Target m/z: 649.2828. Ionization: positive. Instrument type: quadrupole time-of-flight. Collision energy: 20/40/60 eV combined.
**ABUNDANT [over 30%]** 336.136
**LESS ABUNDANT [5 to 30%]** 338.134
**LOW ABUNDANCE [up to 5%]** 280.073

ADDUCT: [2M+Na]+
FORMULA: C14H23N3O3S
RDBE: 5
SMILES: CC(C)(C)n1nc(C(=O)NCCS(C)(=O)=O)cc1C1CC1
